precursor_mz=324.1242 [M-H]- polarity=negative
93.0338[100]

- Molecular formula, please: C19H19NO4
- Compound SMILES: c1cc(COc2ccccc2)ccc1C(=O)N1CCCC1C(=O)O
- Instrument: Bruker timsTOF Pro 2
- Which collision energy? 60 eV
- Collision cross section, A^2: 195.2
